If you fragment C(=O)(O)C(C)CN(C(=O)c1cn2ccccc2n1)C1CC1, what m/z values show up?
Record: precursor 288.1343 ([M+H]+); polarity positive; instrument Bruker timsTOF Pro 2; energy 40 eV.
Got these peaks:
90.034 68
117.045 268
145.040 999
Collision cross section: 164.6
